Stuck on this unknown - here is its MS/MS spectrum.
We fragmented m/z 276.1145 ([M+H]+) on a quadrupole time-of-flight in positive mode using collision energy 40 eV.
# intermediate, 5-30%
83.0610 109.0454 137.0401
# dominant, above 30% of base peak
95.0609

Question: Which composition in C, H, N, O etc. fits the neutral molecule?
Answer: C14H14FN3O2
Question: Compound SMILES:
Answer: Cn1cc(CNC(=O)C2Cc3cc(F)ccc3O2)cn1
